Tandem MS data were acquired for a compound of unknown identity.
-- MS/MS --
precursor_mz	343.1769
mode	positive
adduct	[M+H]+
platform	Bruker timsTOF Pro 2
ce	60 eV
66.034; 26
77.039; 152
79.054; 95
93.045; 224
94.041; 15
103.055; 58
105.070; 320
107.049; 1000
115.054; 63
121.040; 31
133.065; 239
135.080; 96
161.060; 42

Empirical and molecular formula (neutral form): C18H22N4O3. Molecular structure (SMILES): CCOc1ccc(CC(CNC(=O)c2cnc(C)cn2)C(N)=O)cc1. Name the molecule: 2-[(4-ethoxyphenyl)methyl]-3-[(5-methylpyrazin-2-yl)formamido]propanamide.
